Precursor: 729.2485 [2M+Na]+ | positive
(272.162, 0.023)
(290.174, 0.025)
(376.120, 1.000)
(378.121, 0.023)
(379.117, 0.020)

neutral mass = 353.1297
formula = C17H23NO5S
groups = carboxylic acid, sulfonamide, benzene ring
smiles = O=C(O)c1cccc(CS(=O)(=O)NCC2CCC3(CCCC3)O2)c1
instrument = Bruker timsTOF Pro 2
collision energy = 40 eV
ccs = 245.7
